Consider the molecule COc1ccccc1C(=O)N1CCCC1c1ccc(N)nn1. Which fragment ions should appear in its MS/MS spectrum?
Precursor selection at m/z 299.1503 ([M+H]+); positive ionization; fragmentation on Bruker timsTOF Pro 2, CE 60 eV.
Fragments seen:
>30%: m/z 77.039 92.026 135.045
5-30%: m/z 79.055 105.034 120.022 133.064
<5%: m/z 94.066 131.062 146.073 148.087
CCS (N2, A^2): 168.2
